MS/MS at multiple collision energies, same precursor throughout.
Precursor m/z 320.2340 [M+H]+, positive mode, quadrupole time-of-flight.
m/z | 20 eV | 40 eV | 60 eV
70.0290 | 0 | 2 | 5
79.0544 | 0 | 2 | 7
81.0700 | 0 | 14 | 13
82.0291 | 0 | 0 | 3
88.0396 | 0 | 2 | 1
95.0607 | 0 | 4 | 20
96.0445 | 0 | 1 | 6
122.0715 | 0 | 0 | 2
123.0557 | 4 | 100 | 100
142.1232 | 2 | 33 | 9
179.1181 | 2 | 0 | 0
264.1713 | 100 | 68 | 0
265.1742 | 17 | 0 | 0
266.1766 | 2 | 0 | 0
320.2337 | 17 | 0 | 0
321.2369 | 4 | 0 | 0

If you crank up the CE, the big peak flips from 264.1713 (C14H22N3O2+) to 123.0557 (C6H7N2O+).
Peak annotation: 264.1713 C14H22N3O2+; 142.1232 C8H16NO+; 123.0557 C6H7N2O+; 95.0607 C5H7N2+; 81.0700 C6H9+
Empirical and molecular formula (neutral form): C18H29N3O2
Structure, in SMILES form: Cc1nn(C(C)(C)C)c(C)c1C(=O)N1CCOC2CCCCC21
Compound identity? 4-(1-tert-butyl-3,5-dimethyl-1H-pyrazole-4-carbonyl)-octahydro-2H-1,4-benzoxazine
